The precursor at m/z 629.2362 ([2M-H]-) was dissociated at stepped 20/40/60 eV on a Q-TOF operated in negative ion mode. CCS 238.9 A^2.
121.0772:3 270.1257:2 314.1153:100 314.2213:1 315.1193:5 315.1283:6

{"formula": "C16H17N3O4", "rdbe": "10", "name": "4-{5H,6H,7H,8H-imidazo[1,2-a]pyridine-3-amido}-2-methoxybenzoic acid", "smiles": "COc1cc(NC(=O)c2cnc3n2CCCC3)ccc1C(=O)O"}
